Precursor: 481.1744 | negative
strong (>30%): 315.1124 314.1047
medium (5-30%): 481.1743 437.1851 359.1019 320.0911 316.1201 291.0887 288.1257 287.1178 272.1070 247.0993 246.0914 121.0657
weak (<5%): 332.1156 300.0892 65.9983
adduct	[M-H]-
formula	C29H26N2O5
fragments	437.1851 C28H25N2O3-, 359.1019 C21H15N2O4-, 315.1124 C20H15N2O2-, 291.0887 C18H13NO3-, 287.1178 C19H15N2O-, 272.1070 C19H14NO-, 246.0914 C17H12NO-, 121.0657 C8H9O-
neutral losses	CO2 (carbon dioxide) to 437.1851
smiles	Cc1noc(-c2ccc(-c3ccc(C4(C(=O)O)CC4)cc3)cc2)c1NC(=O)OC(C)c1ccccc1
instrument	Orbitrap ID-X
collision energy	NCE 20
